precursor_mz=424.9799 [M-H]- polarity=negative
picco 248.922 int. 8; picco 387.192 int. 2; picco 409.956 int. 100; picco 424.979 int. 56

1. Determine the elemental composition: C16H15BrN2O5S
2. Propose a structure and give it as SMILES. COc1cc2onc(C)c2cc1NS(=O)(=O)c1cc(Br)ccc1OC
3. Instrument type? Orbitrap ID-X
4. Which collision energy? NCE 20%
